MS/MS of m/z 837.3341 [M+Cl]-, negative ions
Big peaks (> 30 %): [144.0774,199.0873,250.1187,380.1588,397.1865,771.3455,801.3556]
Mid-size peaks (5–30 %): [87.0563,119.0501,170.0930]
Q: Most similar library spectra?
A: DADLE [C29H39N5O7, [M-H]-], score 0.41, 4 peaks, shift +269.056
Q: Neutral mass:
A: 802.3650
Q: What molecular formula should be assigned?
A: C40H50N8O10
Q: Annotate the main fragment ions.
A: 801.3556 C40H49N8O10-, 771.3455 C39H47N8O9-, 199.0873 C12H11N2O-, 144.0774 C5H10N3O2-, 119.0501 C8H7O-, 87.0563 C3H7N2O-
Q: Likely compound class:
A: Carboxylic acids and derivatives / Amino acids, peptides, and analogues
Q: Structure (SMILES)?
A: CC(NC(=O)C(N)Cc1ccc(O)cc1)C(=O)NC(Cc1ccccc1)C(=O)NCC(=O)NC(Cc1ccc(O)cc1)C(=O)N1CCCC1C(=O)NC(CO)C(N)=O
Q: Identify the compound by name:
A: Dermorphin
Q: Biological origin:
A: Agalychnis callidryas
Q: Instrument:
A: Orbitrap ID-X, MSn scans merged into one pseudo-MS2
Q: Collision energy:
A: NCE 20/30/40/60 merged
